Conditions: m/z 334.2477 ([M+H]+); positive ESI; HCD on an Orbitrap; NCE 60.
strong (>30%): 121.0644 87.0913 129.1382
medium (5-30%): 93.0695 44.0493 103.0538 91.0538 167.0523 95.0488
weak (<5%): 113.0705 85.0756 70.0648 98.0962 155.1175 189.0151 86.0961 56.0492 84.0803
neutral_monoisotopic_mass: 333.2416. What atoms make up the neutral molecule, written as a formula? C19H31N3O2. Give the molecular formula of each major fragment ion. 129.1382 C7H17N2+; 121.0644 C8H9O+; 103.0538 C8H7+; 95.0488 C6H7O+; 93.0695 C7H9+; 91.0538 C7H7+; 87.0913 C4H11N2+; 44.0493 C2H6N+. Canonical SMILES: CC(C)Oc1ccc(C(C)NC(=O)N2CCN(C(C)C)CC2)cc1.
